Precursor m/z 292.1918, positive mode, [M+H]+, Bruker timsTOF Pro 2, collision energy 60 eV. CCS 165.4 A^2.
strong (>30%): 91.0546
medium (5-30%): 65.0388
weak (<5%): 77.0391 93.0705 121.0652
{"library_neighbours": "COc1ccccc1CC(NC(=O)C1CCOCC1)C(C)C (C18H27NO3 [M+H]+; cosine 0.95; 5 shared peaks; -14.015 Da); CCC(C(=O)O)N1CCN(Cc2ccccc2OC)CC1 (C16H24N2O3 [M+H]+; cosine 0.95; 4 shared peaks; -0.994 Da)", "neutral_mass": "291.1834", "candidate_formulas": "C14H26FNO4 (-0.2 ppm), C17H25NO3 (+3.7 ppm), C10H22FN7O2 (+9.0 ppm); 10 CHNOPSFCl formulas within 10 ppm", "formula": "C17H25NO3", "precursor_ion": "C17H26NO3+", "fragments": "121.0652 C8H9O+; 91.0546 C7H7+; 65.0388 C5H5+", "diagnostic_ions": "91.0546 = benzyl/tropylium; 77.0391 = phenyl", "smiles": "c1cccc(OC)c1CC(NC(=O)C1CCOC1)C(C)C", "name": "N-[1-(2-methoxyphenyl)-3-methylbutan-2-yl]oxolane-3-carboxamide"}
